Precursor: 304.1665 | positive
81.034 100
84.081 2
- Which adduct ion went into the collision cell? [M+H]+
- Formula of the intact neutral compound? C16H21N3O3
- Assign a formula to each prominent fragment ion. 81.034 C5H5O+
- Which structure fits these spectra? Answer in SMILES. Cc1nc(C(C)(C)C)[nH]c(=O)c1C(=O)N(C)Cc1ccco1
- Putative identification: 2-tert-butyl-N-[(furan-2-yl)methyl]-N,4-dimethyl-6-oxo-1,6-dihydropyrimidine-5-carboxamide
- MS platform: Bruker timsTOF Pro 2
- Energy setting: 60 eV
- CCS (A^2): 172.9
